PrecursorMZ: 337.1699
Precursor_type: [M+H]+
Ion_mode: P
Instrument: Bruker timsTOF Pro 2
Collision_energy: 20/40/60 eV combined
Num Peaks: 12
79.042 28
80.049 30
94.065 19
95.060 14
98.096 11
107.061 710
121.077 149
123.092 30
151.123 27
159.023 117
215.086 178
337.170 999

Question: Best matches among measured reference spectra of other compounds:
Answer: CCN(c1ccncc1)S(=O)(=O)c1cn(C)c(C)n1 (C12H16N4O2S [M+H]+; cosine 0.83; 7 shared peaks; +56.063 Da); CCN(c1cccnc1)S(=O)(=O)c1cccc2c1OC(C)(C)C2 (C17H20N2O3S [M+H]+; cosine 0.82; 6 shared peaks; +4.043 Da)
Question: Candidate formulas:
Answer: C16H24N4O2S (+1.9 ppm), C21H21FN2O (-3.5 ppm), C13H23ClF2N6 (-4.3 ppm), C11H24F4N4OS (+5.7 ppm), C17H25N2O3P (+7.0 ppm); 43 CHNOPSFCl formulas within 10 ppm
Question: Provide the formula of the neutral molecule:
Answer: C16H24N4O2S
Question: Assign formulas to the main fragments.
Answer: 215.086 C9H15N2O2S+; 123.092 C7H11N2+; 121.077 C7H9N2+; 107.061 C6H7N2+
Question: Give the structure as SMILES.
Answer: CCN(c1ccncc1)S(=O)(=O)c1c(C)nn(CC(C)C)c1C
